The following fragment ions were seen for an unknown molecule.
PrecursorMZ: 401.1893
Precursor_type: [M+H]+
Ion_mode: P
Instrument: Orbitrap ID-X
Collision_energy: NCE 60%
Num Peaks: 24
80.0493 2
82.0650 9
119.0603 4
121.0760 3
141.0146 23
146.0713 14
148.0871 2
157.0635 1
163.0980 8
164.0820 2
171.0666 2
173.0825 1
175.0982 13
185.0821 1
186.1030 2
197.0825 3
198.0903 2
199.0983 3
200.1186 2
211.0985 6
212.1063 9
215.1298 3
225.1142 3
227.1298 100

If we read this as [M+H]+, the neutral should be 401.1893 - 1.0073 = 400.1820 Da.
Accurate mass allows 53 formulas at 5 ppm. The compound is C20H22F2N6O (-0.7 ppm, 12 rings plus double bonds).
Subformula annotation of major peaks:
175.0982 C9H11N4+, loss of C11H12F2N2O
163.0980 C8H11N4+, loss of C12H12F2N2O
146.0713 C8H8N3+, loss of C12H15F2N3O
141.0146 C7H3F2O+, loss of C13H20N6
82.0650 C5H8N+, loss of C15H15F2N5O
Substructures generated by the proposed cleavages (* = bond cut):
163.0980 *N(*)c1ncnc2[nH]cc(CC)c12
146.0713 *c1ncnc2[nH]cc(CC)c12
141.0146 *C(=O)c1ccc(F)cc1F
Based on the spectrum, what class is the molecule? Benzene and substituted derivatives / Benzoic acids and derivatives
Final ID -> CCc1c[nH]c2ncnc(N3CCC(N)(CNC(=O)c4ccc(F)cc4F)C3)c12 | C20H22F2N6O
